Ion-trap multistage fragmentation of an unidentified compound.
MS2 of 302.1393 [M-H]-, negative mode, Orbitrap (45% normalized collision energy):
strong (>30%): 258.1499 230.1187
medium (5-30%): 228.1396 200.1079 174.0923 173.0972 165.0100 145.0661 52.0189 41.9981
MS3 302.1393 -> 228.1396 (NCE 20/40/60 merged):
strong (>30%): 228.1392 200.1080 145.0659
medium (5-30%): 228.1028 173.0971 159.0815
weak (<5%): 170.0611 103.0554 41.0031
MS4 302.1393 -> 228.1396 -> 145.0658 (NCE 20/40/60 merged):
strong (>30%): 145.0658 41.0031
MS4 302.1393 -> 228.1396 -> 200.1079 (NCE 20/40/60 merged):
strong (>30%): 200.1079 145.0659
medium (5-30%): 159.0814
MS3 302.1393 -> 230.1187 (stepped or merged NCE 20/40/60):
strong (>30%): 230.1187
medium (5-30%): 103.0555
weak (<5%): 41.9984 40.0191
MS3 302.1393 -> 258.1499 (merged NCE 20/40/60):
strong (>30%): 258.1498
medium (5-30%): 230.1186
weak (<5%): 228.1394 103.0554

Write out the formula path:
C17H20NO4- -(C2H2O3)-> C15H18NO- -(C5H9N)-> C10H9O-
C17H20NO4- -(C2H2O3)-> C15H18NO- -(C2H4)-> C13H14NO-
C17H20NO4- -(C3H4O2)-> C14H16NO2-
C17H20NO4- -(CO2)-> C16H20NO2-
FORMULA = C17H21NO4
SMILES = O=C(NC1(C(=O)O)CCOCC1)c1ccc(C2CCC2)cc1
